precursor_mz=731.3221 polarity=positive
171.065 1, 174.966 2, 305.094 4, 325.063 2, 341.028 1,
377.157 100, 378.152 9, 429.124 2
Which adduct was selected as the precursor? [2M+Na]+
Exact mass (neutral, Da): 354.1667
State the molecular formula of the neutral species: C17H21F3N4O
Compound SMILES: C(=O)(c1ccccc1-n1cccn1)N(CC)CCN(C)CC(F)(F)F
Instrument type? Bruker timsTOF Pro 2
Energy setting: 60 eV
CCS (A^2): 253.4
